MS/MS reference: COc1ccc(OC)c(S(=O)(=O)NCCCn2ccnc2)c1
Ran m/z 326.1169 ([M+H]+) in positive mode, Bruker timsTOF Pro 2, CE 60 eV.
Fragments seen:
68.0375   4 C3H4N2+, 69.0453   6 C3H5N2+, 77.0391   100 C6H5+, 79.0181   3, 79.0548   14 C6H7+, 81.0704   3 C6H9+, 92.0260   52, 94.0418   18, 107.0133   5, 107.0518   30, 109.0653   15 C7H9O+, 110.0366   3, 122.0365   5, 125.0600   10 C7H9O2+
CCS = 174.2
